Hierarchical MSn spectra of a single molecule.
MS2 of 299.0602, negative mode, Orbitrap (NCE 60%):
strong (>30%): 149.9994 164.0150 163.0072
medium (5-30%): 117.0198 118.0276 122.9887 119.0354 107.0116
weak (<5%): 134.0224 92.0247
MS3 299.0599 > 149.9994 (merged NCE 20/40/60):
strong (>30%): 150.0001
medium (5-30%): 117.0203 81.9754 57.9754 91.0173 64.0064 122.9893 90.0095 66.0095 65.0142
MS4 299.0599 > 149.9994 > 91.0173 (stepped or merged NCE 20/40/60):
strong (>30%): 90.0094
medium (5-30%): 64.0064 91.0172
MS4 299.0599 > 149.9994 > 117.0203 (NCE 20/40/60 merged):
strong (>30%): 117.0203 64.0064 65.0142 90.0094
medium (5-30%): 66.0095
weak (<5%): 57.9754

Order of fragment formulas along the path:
C14H11N4O2S- -(C9H9O2)-> C5H2N4S- -(CHNS)-> C4HN3-
C14H11N4O2S- -(C9H9O2)-> C5H2N4S- -(HS)-> C5HN4-
1. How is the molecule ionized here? [M-H]-
2. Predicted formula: C14H12N4O2S
3. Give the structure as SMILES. COc1ccc(C(=O)CSc2ncnc3nc[nH]c23)cc1
